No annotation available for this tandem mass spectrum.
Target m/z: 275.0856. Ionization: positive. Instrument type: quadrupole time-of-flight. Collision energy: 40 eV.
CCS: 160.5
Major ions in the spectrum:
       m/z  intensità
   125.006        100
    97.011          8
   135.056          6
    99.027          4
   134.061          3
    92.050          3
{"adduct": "[M+H]+", "formula": "C14H14N2O2S", "name": "N-(3-acetamidophenyl)-3-methylthiophene-2-carboxamide", "smiles": "CC(=O)Nc1cccc(NC(=O)c2sccc2C)c1"}
